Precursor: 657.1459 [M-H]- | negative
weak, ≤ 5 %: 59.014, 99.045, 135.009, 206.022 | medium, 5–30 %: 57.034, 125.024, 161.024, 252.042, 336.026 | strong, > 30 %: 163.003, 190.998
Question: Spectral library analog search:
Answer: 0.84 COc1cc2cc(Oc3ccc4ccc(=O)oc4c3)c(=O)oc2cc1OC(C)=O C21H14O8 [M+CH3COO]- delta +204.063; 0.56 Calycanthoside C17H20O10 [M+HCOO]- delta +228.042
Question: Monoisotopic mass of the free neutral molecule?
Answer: 658.1534
Question: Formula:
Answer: C31H30O16
Question: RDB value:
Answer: 17
Question: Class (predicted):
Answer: Phenylpropanoids and polyketides > Coumarins and derivatives > Coumarin glycosides
Question: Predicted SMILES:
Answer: COc1cc2cc(Oc3ccc4ccc(=O)oc4c3)c(=O)oc2cc1OC1OC(COC(=O)CC(C)(O)CC(=O)O)C(O)C(O)C1O
Question: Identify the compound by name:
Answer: HY-N8128
Question: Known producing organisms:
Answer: Wikstroemia retusa, Wikstroemia canescens and 2 more
Question: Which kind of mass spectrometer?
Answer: Orbitrap ID-X
Question: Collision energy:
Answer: NCE 60
